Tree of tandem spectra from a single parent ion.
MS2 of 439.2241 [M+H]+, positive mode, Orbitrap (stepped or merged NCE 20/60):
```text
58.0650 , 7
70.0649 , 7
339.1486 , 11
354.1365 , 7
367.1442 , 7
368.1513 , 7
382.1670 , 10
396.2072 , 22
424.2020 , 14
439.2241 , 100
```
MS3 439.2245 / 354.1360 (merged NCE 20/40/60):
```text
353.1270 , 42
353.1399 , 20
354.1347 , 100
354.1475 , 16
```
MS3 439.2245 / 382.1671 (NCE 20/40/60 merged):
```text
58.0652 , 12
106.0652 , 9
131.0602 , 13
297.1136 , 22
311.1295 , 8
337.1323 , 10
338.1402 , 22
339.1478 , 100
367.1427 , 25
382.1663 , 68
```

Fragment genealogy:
C26H27N6O+, minus C5H11N gives C21H16N5O+
C26H27N6O+, minus C3H7N gives C23H20N5O+
Formula: C26H26N6O
Smiles: COc1ccc(-c2nc3ccc(-c4nc5ccc(N6CCN(C)CC6)cc5[nH]4)cc3[nH]2)cc1
